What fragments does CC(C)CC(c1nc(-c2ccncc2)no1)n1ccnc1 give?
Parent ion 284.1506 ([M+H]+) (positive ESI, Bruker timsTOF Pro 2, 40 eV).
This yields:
Ion m/z | 69.046 | 78.035 | 81.045 | 95.062 | 119.061 | 120.057 | 121.040 | 132.056 | 137.108 | 146.036 | 174.067 | 216.113
Int. | 23 | 21 | 5 | 10 | 5 | 100 | 24 | 11 | 12 | 39 | 11 | 8
